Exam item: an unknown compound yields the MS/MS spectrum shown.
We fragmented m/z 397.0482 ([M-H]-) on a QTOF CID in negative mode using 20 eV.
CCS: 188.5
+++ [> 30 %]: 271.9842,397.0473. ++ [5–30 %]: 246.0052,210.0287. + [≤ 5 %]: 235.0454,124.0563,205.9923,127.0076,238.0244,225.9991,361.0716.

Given [M-H]-, one obtains M = 397.0482 + 1.0073 = 398.0555 Da.
Of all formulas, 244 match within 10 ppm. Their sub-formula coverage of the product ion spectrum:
C12H25ClFO5PS2 +0.3 ppm, 100%
C17H11ClF4N4O -0.7 ppm, 100%
C15H16ClFN6S2 +1.1 ppm, 100%
C16H12F2N2O8 -1.7 ppm, 99%
The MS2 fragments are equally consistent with C17H11ClF4N4O and with C15H16ClFN6S2; C17H11ClF4N4O is the formula (-0.7 ppm, RDBE 12).
Assigned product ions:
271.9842 C10H2ClF3N3O-, loss of C7H8FN
246.0052 C9H4ClF3N3-, loss of C8H6FNO
210.0287 C9H3F3N3-, loss of C8H7ClFNO
124.0563 C7H7FN-, loss of C10H3ClF3N3O
Output: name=1-(3-chloropyridin-2-yl)-N-(3-fluoro-5-methylphenyl)-5-(trifluoromethyl)-1H-pyrazole-4-carboxamide; formula=C17H11ClF4N4O; smiles=Cc1cc(F)cc(NC(=O)c2cnn(-c3ncccc3Cl)c2C(F)(F)F)c1
